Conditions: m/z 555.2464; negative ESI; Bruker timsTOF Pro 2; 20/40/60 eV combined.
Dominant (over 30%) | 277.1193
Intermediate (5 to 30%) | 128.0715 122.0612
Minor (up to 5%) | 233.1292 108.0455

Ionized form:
[2M-H]-
neutral_monoisotopic_mass:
278.1267
Formula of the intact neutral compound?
C14H18N2O4
Which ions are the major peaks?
277.1193 C14H17N2O4-; 233.1292 C13H17N2O2-; 128.0715 C6H10NO2-; 122.0612 C7H8NO-
What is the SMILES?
Cc1cccn(CC(=O)N2CCC(C(=O)O)CC2)c1=O
